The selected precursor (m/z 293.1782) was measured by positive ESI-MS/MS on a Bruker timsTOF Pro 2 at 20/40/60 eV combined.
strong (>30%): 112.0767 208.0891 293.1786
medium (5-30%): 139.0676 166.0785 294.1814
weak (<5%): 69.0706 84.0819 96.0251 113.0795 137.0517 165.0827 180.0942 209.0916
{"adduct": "[M+H]+", "candidate_formulas": "C13H26FN2O2P (-2.3 ppm), C15H21FN4O (+3.4 ppm), C18H20N4 (+7.3 ppm), C10H21F5N4 (+7.8 ppm); 15 CHNOPSFCl formulas within 10 ppm", "formula": "C15H21FN4O", "fragments": "208.0891 C10H11FN3O+; 166.0785 C8H9FN3+; 112.0767 C6H10NO+", "smiles": "O=C(N1CCCCC1)N1CCN(c2ncccc2F)CC1"}
